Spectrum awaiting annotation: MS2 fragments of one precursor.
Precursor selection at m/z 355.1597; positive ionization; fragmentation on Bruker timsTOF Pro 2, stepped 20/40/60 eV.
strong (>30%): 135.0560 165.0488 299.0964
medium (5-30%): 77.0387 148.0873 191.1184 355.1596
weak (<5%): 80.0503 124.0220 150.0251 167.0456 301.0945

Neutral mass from [M+H]+: 355.1597 - 1.0073 = 354.1524 Da.
Formula: C19H22N4OS, +2.8 ppm, RDBE 11 (one of 67 candidates at 10 ppm).
How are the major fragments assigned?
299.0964 C15H15N4OS+, loss of butene (C4H8)
191.1184 C11H15N2O+, loss of C8H8N2S
165.0488 C8H9N2S+, loss of C11H14N2O
135.0560 C7H7N2O+, loss of C12H16N2S
77.0387 C6H5+, loss of C13H18N4OS; phenyl
Rough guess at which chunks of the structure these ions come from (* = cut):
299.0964 *n1nc(C(=O)N(C)c2nc3ccccc3s2)cc1C1CC1
191.1184 *C(=O)c1cc(C2CC2)n(C(C)(C)C)n1
165.0488 *N(C)c1nc2ccccc2s1
135.0560 *C(=O)c1cc(C2CC2)n(*)n1
The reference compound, CN(C(=O)c1cc(C2CC2)n(C(C)(C)C)n1)c1nc2ccccc2s1, has the formula C19H22N4OS.
